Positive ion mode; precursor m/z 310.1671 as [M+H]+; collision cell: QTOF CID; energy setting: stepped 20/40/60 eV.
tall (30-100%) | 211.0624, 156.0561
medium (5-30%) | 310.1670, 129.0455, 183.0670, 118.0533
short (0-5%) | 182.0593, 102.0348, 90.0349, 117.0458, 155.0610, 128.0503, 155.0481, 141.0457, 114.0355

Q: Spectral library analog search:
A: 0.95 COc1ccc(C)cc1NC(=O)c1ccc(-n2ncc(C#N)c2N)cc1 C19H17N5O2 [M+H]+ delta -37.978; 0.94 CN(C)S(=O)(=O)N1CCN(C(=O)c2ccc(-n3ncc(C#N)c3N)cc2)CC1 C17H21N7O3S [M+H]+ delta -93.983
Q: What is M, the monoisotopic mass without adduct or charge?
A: 309.1590
Q: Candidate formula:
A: C17H19N5O
Q: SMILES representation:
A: C=C(C)CN(CC)C(=O)c1ccc(-n2ncc(C#N)c2N)cc1
